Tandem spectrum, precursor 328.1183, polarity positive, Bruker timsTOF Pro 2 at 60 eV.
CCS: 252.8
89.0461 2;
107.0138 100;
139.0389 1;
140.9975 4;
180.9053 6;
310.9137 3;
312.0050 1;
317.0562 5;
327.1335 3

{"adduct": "[M+H]+", "formula": "C18H17NO5", "smiles": "COC(=O)c1c(C)cccc1NC(=O)c1ccc2c(c1)OCCO2", "name": "methyl 2-(2,3-dihydro-1,4-benzodioxine-6-amido)-6-methylbenzoate"}
